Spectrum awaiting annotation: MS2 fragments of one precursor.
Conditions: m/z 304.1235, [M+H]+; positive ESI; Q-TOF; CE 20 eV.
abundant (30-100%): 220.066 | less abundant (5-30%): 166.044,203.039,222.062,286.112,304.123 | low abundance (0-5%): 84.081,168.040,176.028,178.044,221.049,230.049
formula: C14H17N5OS
smiles: CCCCc1nc(CSc2nnc(C)c(C)c2C#N)no1
